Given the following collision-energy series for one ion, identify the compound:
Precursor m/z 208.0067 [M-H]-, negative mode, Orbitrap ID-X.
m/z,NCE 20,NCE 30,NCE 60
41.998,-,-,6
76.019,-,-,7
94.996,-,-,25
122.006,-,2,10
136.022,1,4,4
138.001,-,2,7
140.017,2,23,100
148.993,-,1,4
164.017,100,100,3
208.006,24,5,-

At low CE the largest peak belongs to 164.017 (C8H6NOS-); by high CE, 140.017 (C6H6NOS-) is largest.
{"fragments": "164.017 C8H6NOS-, 140.017 C6H6NOS-, 122.006 C6H4NS-", "formula": "C9H7NO3S", "name": "3-oxo-3,4-dihydro-2H-1,4-benzothiazine-7-carboxylic acid", "smiles": "N1C(=O)CSc2cc(C(=O)O)ccc21"}
